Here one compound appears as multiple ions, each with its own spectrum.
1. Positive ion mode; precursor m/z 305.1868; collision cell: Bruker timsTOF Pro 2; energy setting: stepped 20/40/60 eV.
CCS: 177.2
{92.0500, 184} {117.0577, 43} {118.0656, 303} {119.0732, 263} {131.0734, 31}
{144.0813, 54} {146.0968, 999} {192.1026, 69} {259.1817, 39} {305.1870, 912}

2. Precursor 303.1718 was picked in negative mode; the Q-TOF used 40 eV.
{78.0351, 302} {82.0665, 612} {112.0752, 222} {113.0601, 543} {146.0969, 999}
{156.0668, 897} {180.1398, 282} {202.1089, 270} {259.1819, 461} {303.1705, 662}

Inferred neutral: 304.1795 from 305.1868 as [M+H]+; 304.1791 from 303.1718 as [M-H]-
Q: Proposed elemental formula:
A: C17H24N2O3
Q: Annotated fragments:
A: from the [M+H]+ precursor, 192.1026 C11H14NO2+, 146.0968 C10H12N+, 119.0732 C8H9N+, 118.0656 C8H8N+, 92.0500 C6H6N+
Q: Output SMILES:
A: CC(C)CC(NC(=O)C1(c2cccnc2)CCCC1)C(=O)O
